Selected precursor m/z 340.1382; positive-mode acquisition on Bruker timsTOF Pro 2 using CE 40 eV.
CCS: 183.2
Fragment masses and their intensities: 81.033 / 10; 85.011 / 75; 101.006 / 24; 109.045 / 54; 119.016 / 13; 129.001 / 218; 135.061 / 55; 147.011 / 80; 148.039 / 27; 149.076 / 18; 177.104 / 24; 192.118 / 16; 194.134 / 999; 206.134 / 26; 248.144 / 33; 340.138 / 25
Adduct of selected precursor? [M+H]+
Assigned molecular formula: C17H22FNO3S
What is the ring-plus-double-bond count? 7
Which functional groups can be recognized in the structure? amide; sulfone; benzene ring; piperidine; aryl fluoride
Q: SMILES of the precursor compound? O=C(C1CCS(=O)(=O)C1)N1CCC(Cc2cccc(F)c2)CC1
